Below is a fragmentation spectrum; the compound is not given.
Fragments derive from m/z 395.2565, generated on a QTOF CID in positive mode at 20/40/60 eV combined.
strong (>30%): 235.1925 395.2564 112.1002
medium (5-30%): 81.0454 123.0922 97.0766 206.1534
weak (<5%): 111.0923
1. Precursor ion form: [M+H]+
2. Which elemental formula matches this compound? C22H30N6O
3. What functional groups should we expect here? tertiary amine, benzene ring, piperazine, pyrazole
4. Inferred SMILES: Cc1ccc(-c2noc(C(C)N3CCN(Cc4ccn(C(C)C)n4)CC3)n2)cc1
